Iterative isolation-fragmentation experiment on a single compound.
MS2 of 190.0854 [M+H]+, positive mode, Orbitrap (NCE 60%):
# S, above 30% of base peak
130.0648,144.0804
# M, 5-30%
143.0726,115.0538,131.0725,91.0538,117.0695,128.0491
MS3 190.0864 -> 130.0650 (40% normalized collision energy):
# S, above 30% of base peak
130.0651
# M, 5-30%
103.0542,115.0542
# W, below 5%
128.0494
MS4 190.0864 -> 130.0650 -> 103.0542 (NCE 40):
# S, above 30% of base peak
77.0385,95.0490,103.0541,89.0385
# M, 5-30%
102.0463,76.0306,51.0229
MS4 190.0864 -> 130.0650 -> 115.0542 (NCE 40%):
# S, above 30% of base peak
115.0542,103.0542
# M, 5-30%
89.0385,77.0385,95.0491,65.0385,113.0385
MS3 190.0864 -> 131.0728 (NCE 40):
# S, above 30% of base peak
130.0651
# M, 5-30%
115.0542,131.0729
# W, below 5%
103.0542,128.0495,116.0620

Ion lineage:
C11H12NO2+ -(C2H4O2)-> C9H8N+ -(CHN)-> C8H7+
C11H12NO2+ -(C2H4O2)-> C9H8N+ -(HN)-> C9H7+
C11H12NO2+ -(C2H3O2)-> C9H9N+
Chemical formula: C11H11NO2. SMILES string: c1cccc2c1cc(C)n2CC(=O)O.
